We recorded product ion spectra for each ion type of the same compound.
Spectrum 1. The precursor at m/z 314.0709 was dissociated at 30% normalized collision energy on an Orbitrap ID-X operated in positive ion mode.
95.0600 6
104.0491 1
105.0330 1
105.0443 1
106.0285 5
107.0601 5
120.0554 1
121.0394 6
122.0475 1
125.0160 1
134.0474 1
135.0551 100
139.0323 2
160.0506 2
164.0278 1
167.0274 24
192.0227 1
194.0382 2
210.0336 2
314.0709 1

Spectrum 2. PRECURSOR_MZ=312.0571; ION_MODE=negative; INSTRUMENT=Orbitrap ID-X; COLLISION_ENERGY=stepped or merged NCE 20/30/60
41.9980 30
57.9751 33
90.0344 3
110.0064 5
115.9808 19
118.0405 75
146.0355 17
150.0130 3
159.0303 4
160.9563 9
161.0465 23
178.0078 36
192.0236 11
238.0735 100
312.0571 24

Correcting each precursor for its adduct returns 313.0636 from 314.0709 as [M+H]+; 313.0644 from 312.0571 as [M-H]-.
- Determine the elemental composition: C14H11N5O2S
- Which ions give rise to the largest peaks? from the [M+H]+ precursor, 167.0274 C7H7N2OS+, 135.0551 C7H7N2O+, 121.0394 C6H5N2O+, 106.0285 C6H4NO+, 95.0600 C5H7N2+
- Give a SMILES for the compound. O=C(CSc1nnc(-c2cccnc2)o1)Nc1ccccn1
